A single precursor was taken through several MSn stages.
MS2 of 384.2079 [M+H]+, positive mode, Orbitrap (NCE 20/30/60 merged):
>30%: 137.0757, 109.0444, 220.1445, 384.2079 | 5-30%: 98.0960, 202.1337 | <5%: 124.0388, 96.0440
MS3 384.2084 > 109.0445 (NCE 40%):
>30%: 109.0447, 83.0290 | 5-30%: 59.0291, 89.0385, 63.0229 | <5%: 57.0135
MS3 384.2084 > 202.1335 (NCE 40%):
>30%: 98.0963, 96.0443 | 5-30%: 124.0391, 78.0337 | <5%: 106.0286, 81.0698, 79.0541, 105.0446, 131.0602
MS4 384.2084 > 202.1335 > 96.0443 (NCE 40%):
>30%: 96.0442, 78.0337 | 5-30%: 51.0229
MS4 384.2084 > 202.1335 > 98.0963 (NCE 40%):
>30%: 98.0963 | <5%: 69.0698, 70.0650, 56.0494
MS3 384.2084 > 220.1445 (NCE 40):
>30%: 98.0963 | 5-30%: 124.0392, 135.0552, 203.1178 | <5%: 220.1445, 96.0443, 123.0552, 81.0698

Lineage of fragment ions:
C22H27FN3O2+ -(C10H11FO2)-> C12H16N3+ -(C6H4N2)-> C6H12N+
C22H27FN3O2+ -(C10H9FO)-> C12H18N3O+
Formula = C22H26FN3O2
Smiles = CC(C)(C(=O)N1CCC(CNC(=O)c2ccccn2)CC1)c1ccc(F)cc1
